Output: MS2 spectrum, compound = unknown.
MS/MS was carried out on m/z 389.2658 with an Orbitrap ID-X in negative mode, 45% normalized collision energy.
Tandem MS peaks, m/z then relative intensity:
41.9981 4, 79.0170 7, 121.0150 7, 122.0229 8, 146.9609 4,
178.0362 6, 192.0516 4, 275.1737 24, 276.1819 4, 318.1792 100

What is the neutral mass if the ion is [M-H]-? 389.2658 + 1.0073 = 390.2731 Da.
5 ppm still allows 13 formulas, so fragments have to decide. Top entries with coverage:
C15H35ClN10 -1.0 ppm, 85%
C20H42N2OS2 -2.0 ppm, 79%
C20H34N6O2 -3.2 ppm, 98%
The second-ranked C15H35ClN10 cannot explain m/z 41.9981, whereas C20H34N6O2 assigns it as CNO-.
Best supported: C20H34N6O2, mass error -3.2 ppm, RDBE 7.
Here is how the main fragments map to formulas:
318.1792 C15H22N6O2-, loss of C5H11
275.1737 C14H21N5O-, loss of C6H12NO
192.0516 C7H6N5O2-, loss of C13H27N
178.0362 C6H4N5O2-, loss of C14H29N
41.9981 CNO-, loss of C19H33N5O; cyanate
Which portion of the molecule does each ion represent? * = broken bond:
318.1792 *Oc1nc(N)c2[nH]c(=O)n(CCCCCN3CCCCC3)c2n1
178.0362 *Cn1c(=O)[nH]c2c(N)nc(O*)nc21
The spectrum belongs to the C20H34N6O2 compound CCCC(C)Oc1nc(N)c2[nH]c(=O)n(CCCCCN3CCCCC3)c2n1.
